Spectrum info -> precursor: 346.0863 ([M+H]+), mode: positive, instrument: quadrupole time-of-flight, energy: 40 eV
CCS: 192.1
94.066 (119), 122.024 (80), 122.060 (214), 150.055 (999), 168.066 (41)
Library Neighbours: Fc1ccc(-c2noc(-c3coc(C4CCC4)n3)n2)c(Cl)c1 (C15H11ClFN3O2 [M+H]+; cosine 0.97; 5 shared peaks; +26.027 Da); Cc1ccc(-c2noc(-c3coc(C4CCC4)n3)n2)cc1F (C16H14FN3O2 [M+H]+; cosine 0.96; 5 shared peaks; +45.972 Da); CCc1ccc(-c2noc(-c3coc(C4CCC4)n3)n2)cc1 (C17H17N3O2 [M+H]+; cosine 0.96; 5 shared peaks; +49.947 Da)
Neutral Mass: 345.0783
Formula: C16H15N3O4S
Fragments: 122.060 C7H8NO+; 94.066 C6H8N+
Rdbe: 11
Smiles: CS(=O)(=O)c1ccc(-c2noc(-c3coc(C4CCC4)n3)n2)cc1
